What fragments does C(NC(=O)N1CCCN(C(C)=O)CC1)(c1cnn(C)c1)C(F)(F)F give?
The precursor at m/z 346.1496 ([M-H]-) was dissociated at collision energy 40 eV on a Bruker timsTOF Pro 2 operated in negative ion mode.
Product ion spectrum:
**S (>30%)** 184.033
**M (5-30%)** 249.136 [C12H17N4O2-] 70.067 [C4H8N-] 141.103 [C7H13N2O-] 68.996 [CF3-]
**W (<5%)** 207.125 [C10H15N4O-] 204.039 [C7H5F3N3O-] 157.021 116.025 [C6H2N3-]
